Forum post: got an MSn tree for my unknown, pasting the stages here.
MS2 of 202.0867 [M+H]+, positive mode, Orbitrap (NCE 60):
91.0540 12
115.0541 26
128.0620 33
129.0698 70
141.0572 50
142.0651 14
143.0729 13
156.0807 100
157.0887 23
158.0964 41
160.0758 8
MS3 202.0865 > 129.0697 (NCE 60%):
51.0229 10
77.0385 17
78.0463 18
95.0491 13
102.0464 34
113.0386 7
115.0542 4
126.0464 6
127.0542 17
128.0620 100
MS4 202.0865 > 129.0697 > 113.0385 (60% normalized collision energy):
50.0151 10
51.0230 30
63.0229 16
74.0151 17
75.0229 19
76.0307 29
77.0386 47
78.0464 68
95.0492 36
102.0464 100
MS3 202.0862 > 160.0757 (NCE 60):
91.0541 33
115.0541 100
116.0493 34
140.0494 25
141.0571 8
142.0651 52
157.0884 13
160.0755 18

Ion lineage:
C12H12NO2+ -(C2H2O)-> C10H10NO+
What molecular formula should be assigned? C12H11NO2. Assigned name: 2,7-Dimethylquinoline-3-carboxylic acid. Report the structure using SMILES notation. c1(C)ccc2cc(C(=O)O)c(C)nc2c1.
